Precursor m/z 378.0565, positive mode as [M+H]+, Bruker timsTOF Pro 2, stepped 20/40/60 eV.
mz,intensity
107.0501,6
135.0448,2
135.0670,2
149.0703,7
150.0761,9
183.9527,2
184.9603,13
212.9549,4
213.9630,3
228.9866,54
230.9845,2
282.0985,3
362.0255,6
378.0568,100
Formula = C15H16BrN5O2
Smiles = COc1cc(Br)c(CNc2ccc3nc(C)nn3n2)cc1OC
